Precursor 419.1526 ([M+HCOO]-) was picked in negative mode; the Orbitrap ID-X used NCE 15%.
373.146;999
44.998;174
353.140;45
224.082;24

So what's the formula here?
C22H19FN4O
Which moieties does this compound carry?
amide, nitrile, benzene ring, imidazole, aryl fluoride
Give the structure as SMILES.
Cn1ccnc1C(NC(=O)C1CC1c1ccc(C#N)cc1)c1ccccc1F
